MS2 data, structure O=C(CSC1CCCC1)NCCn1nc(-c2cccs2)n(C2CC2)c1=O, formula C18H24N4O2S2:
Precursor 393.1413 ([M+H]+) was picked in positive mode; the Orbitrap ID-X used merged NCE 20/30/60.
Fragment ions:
intense (>30%): [251.0960 [C11H15N4OS+], 234.0696 [C11H12N3OS+], 110.0059 [C5H4NS+], 393.1418 [C18H25N4O2S2+]]
moderate (5-30%): [118.0321 [C4H8NOS+], 325.0790 [C13H17N4O2S2+], 150.0372, 151.0324, 186.0948 [C9H16NOS+], 67.0541 [C5H7+], 208.0540 [C9H10N3OS+], 69.0698 [C5H9+]]
